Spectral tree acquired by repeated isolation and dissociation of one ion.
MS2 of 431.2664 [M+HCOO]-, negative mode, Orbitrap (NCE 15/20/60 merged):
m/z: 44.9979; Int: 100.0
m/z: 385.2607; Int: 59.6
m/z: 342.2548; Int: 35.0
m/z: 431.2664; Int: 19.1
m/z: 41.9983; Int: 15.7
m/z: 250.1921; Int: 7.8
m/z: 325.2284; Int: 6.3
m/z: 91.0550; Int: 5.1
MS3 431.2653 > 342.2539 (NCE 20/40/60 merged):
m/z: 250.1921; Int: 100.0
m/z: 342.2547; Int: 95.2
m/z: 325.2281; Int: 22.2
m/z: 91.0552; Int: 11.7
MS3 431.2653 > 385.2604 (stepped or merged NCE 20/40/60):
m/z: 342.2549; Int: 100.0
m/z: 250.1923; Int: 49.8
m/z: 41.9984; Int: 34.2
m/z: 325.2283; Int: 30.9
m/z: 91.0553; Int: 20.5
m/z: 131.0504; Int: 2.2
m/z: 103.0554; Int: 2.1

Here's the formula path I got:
C23H35N4O4- -(C2H3NO3)-> C21H32N3O-
C23H35N4O4- -(CH2O2)-> C22H33N4O2-
Molecular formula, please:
C22H34N4O2
Translate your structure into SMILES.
CC1CCN(C2CCC(NC(=O)C(Cc3ccccc3)NC(N)=O)CC2)CC1
